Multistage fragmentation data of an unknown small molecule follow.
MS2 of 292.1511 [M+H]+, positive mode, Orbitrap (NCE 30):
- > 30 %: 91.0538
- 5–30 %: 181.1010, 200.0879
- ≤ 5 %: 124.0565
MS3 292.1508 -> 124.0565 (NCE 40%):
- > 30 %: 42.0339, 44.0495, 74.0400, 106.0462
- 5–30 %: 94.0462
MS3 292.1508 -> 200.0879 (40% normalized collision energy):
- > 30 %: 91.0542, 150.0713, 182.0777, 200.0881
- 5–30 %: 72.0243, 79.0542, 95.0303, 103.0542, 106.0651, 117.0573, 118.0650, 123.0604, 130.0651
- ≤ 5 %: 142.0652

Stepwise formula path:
C17H20F2NO+ -(C13H12)-> C4H8F2NO+
C17H20F2NO+ -(C7H8)-> C10H12F2NO+
- Molecular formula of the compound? C17H19F2NO
- Structure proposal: FC(F)(CO)CN(Cc1ccccc1)Cc1ccccc1
- Any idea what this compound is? 3-(dibenzylamino)-2,2-difluoropropan-1-ol
